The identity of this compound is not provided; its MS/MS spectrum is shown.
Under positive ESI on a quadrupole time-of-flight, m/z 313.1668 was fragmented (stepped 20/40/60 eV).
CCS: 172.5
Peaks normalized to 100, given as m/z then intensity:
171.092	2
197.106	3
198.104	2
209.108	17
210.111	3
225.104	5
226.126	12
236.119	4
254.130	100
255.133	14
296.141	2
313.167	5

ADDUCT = [M+H]+
FORMULA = C17H20N4O2
SMILES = CC(=O)N1CCCC(c2nn(-c3ccccc3)cc2C(N)=O)C1
